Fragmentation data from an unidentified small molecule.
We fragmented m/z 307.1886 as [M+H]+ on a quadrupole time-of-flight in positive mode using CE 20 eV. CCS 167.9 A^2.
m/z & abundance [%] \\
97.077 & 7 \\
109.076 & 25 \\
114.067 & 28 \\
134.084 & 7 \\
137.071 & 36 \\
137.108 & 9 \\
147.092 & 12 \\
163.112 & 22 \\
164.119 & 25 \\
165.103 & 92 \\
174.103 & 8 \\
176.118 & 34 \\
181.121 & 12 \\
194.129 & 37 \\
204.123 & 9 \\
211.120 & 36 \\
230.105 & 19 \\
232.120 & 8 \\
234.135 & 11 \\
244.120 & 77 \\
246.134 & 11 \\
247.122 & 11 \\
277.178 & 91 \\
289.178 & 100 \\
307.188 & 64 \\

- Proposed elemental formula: C14H22N6O2
- Annotated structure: Cc1nn(C)cc1C1OCCC1NCc1nc(N(C)C)no1
